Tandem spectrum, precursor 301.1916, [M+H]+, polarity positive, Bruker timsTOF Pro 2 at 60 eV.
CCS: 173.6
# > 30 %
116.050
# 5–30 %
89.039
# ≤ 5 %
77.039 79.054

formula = C18H24N2O2
fragments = 116.050 C8H6N+; 89.039 C7H5+
rdbe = 8
groups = alcohol; tertiary amine; nitrile; benzene ring; pyrrolidine
smiles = CC1(O)CCOCC1C1CCCN1Cc1ccc(C#N)cc1
name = 4-{[2-(4-hydroxy-4-methyloxan-3-yl)pyrrolidin-1-yl]methyl}benzonitrile
